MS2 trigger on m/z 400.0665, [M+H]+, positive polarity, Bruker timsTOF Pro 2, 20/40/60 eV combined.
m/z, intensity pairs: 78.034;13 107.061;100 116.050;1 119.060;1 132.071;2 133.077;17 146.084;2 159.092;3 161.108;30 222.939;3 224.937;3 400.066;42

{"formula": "C19H18BrN3O2", "smiles": "O=C(NC1CCN(c2ccccn2)CC1)c1cc2cc(Br)ccc2o1"}
